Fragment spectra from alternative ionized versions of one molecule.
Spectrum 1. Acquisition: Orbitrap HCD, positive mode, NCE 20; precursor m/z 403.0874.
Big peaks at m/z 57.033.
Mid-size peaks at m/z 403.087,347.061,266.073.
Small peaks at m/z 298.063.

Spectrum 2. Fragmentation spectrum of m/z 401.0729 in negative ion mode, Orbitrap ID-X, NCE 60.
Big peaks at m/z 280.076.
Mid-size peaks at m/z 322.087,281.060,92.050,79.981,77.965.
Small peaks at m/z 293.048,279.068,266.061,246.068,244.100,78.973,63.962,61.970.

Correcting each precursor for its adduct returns 402.0801 from 403.0874 as [M+H]+; 402.0802 from 401.0729 as [M-H]-.
1. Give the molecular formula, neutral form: C20H19ClN2O3S
2. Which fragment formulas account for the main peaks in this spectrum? from the [M-H]- precursor, 79.981 H2NO2S-, 77.965 NO2S-, 61.970 NOS-
3. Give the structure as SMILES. CCC(=O)c1cc(-c2ccc(Cl)cc2)n(-c2ccc(S(N)(=O)=O)cc2)c1C
